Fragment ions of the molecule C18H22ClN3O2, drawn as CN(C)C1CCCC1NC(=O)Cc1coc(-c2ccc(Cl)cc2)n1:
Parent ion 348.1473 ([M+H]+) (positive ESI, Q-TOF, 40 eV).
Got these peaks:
67.0547 26
84.0811 540
110.0604 32
112.1126 93
137.0157 371
138.9951 157
156.0219 33
164.0267 281
192.0220 731
194.0382 27
219.0326 220
220.0166 999
237.0431 324
303.0902 232
